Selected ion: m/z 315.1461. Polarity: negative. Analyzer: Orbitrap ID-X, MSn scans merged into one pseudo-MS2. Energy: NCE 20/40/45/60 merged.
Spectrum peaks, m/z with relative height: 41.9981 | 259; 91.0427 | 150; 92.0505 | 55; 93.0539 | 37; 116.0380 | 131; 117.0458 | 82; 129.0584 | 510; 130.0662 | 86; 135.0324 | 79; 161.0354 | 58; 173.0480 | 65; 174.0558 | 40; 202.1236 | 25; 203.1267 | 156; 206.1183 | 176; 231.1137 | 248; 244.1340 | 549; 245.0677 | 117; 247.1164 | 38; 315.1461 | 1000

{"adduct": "[M-H]-", "formula": "C16H20N4O3", "smiles": "c1(C)n[nH]c(=O)nc1Nc1ccc(C(=O)OCCCCC)cc1"}
